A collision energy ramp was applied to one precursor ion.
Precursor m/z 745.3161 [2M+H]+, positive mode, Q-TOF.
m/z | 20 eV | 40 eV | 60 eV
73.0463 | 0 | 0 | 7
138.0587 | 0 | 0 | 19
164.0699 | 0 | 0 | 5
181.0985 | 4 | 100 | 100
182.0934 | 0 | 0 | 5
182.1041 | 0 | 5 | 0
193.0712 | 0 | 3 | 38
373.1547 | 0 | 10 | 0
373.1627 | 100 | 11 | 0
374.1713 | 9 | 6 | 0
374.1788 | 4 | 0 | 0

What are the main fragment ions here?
181.0985 C9H13N2O2+
Top-ranked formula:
C17H20N6O4
Give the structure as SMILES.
Cn1c(=O)c2[nH]c(CN3CCN(C(=O)c4ccco4)CC3)nc2n(C)c1=O
